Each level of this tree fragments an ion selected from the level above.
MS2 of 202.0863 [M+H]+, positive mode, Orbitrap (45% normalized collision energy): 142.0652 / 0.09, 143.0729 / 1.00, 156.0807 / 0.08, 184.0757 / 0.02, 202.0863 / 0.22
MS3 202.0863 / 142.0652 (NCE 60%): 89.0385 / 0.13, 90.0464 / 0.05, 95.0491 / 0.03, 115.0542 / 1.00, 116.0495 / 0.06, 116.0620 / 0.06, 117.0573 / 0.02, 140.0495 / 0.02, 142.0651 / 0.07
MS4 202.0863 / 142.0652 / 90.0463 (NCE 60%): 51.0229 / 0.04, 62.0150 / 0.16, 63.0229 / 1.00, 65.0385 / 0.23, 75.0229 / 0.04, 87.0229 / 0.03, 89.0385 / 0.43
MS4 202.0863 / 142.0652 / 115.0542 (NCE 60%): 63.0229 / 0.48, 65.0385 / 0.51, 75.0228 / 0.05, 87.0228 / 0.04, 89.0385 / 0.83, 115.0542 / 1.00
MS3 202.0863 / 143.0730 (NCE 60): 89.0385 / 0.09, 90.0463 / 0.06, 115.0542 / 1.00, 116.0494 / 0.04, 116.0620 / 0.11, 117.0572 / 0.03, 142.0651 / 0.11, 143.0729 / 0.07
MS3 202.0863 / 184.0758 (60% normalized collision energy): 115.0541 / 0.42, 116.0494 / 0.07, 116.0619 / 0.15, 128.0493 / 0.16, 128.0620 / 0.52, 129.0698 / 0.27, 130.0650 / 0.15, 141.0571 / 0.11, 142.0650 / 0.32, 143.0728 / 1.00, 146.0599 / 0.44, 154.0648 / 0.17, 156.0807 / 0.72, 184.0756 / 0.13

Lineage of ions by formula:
C12H12NO2+, minus C2H4O2 gives C10H8N+, minus CHN gives C9H7+
C12H12NO2+, minus C2H3O2 gives C10H9N+
C12H12NO2+, minus H2O gives C12H10NO+
FORMULA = C12H11NO2
SMILES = O=C(O)CCc1cncc2ccccc12
